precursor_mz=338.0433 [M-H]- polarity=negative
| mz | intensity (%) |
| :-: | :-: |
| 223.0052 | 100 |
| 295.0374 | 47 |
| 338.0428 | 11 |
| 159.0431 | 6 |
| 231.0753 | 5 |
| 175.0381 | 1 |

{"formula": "C11H12F3N3O4S", "fragments": "295.0374 C10H10F3N2O3S-; 223.0052 C8H6F3O2S-; 159.0431 C8H6F3-", "smiles": "Cc1cc(C(F)(F)F)ccc1S(=O)(=O)NC(C(N)=O)C(N)=O", "name": "2-[2-methyl-4-(trifluoromethyl)benzenesulfonamido]propanediamide", "instrument": "Bruker timsTOF Pro 2", "collision_energy": "20 eV", "ccs": "165.9"}
